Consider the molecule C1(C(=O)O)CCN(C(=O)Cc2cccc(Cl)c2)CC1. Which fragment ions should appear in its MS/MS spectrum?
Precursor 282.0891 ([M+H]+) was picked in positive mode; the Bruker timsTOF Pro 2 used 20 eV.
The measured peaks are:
84.081 5 C5H10N+
112.076 31 C6H10NO+
125.016 13 C7H6Cl+
130.087 100 C6H12NO2+
236.084 4 C13H15ClNO+
282.090 85 C14H17ClNO3+
CCS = 164.0
